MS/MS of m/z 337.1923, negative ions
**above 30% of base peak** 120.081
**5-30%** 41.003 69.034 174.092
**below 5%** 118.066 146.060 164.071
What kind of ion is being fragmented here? [M-H]-. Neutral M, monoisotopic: 338.1994. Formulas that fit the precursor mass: C21H26N2O2 (+0.4 ppm), C14H26N8S (-1.6 ppm), C15H32Cl2N4 (-2.4 ppm), C18H27FN2O3 (-2.9 ppm), C14H23FN8O (+5.0 ppm); 16 CHNOPSFCl formulas within 5 ppm. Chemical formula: C21H26N2O2. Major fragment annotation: 69.034 C4H5O-; 41.003 C2HO-. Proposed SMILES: Cc1ccc(NC(=O)CCCC(=O)Nc2ccc(C)c(C)c2)cc1C. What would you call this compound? N,N'-bis(3,4-dimethylphenyl)pentanediamide. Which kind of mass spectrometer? Orbitrap ID-X. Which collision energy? 60% (normalized).
